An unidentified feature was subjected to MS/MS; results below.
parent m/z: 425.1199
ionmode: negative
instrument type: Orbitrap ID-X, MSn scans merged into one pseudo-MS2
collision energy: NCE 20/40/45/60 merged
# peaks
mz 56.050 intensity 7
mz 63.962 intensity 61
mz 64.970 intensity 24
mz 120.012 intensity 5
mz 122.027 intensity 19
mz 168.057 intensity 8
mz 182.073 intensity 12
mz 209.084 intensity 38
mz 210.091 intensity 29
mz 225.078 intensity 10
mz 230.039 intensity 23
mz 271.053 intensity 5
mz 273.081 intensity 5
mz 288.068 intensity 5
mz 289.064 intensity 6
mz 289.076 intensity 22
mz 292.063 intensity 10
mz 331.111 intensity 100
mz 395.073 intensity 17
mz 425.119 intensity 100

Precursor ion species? [M-H]-. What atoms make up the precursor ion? C19H25N2O5S2-. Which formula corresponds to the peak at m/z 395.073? C17H19N2O5S2-. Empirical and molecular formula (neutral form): C19H26N2O5S2. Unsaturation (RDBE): 8. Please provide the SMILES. COc1ccc(-c2ccc(S(=O)(=O)NC(C)C)cc2)c(S(=O)(=O)NC(C)C)c1.
